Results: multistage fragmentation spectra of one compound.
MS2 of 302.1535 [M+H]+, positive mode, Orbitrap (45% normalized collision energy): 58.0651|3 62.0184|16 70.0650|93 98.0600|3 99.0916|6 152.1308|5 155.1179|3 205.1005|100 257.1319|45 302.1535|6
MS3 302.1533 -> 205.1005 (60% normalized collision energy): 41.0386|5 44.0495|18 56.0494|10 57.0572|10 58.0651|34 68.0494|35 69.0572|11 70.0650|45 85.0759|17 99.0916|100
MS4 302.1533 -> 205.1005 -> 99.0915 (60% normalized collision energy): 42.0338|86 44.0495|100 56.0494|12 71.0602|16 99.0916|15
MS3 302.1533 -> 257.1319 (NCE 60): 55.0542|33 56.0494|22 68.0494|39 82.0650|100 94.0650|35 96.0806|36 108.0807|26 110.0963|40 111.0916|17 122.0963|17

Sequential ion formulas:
C13H24N3O3S+ -(C5H7NO)-> C8H17N2O2S+ -(C3H6O2S)-> C5H11N2+
C13H24N3O3S+ -(CH3NO)-> C12H21N2O2S+
{"formula": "C13H23N3O3S", "smiles": "O=C1NCCCC1N1CCCN(S(=O)(=O)C2CC2)CC1"}
